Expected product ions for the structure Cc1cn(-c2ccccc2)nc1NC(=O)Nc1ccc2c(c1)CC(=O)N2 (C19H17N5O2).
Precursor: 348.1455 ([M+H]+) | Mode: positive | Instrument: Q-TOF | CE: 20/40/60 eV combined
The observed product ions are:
77.0388	76
94.0654	52
104.0498	56
106.0654	41
107.0613	33
117.0576	124
119.0609	39
121.0764	256
128.0504	61
130.0654	129
132.0446	36
132.0772	80
149.0714	462
155.0607	25
157.0757	102
158.0681	31
172.0877	50
174.1030	107
200.0824	999
348.1463	719
CCS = 190.0
